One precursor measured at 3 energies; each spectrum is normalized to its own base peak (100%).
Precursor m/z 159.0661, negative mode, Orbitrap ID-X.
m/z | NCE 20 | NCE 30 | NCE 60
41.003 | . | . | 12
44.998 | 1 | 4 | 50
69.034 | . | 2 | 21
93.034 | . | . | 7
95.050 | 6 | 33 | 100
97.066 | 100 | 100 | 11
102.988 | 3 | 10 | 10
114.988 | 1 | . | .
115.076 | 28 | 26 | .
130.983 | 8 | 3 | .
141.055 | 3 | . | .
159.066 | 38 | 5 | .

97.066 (C6H9O-) is most intense at low collision energy but is overtaken by 95.050 (C6H7O-) at high collision energy.
ADDUCT: [M-H]-
FRAGMENTS: 115.076 C6H11O2-, 97.066 C6H9O-, 95.050 C6H7O-, 69.034 C4H5O-, 44.998 CHO2-, 41.003 C2HO-
FORMULA: C7H12O4
CLASS: Fatty acids and conjugates
NAME: pimelic acid
SMILES: C(CCCC(=O)O)CC(=O)O
